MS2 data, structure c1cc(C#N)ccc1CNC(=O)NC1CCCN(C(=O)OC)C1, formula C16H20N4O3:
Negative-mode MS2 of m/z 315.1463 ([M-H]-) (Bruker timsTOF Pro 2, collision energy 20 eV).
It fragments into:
[102.034, 137] [125.073, 301] [131.061, 112] [157.041, 999] [283.121, 79] [315.146, 237]
CCS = 181.5
